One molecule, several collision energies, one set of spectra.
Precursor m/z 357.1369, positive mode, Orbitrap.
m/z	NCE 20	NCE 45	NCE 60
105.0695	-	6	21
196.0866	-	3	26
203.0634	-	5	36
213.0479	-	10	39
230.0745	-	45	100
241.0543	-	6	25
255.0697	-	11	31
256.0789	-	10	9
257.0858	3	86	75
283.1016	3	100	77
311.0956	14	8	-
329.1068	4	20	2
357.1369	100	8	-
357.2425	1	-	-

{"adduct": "[M+H]+", "fragments": "329.1068 C16H17N4O2S+, 311.0956 C16H15N4OS+, 283.1016 C15H15N4S+, 257.0858 C13H13N4S+, 255.0697 C13H11N4S+, 241.0543 C12H9N4S+, 105.0695 C8H9+", "formula": "C18H20N4O2S", "smiles": "Cc1cc(C)ccc1-n1ncc2c(SC(C)C(=O)OCC)ncnc21"}
